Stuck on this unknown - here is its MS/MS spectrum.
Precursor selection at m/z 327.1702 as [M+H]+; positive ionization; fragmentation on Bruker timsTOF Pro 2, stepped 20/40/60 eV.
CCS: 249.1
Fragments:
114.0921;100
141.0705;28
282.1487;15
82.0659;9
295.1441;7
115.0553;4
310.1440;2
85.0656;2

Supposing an [M+H]+ ion, M works out to 327.1702 - 1.0073 = 326.1629 Da.
Elemental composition C19H22N2O3 (-0.4 ppm, RDBE 10), picked from 40 formulas within 10 ppm.
Candidate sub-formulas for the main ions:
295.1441 C18H19N2O2+, loss of methanol (CH4O)
282.1487 C18H20NO2+, loss of formamide (or NH3 + CO) (CH3NO)
141.0705 C11H9+, loss of C8H14N2O3
114.0921 C6H12NO+, loss of C13H11NO2
82.0659 C5H8N+, loss of C14H15NO3
Putative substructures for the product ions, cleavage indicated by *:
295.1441 *CC1(C(N)=O)CCCN1C(=O)Cc1cccc2ccccc12
282.1487 *C1(COC)CCCN1C(=O)Cc1cccc2ccccc12
141.0705 *Cc1cccc2ccccc12
114.0921 *N1CCCC1(*)COC
Assigned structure COCC1(C(N)=O)CCCN1C(=O)Cc1cccc2ccccc12; molecular formula C19H22N2O3.
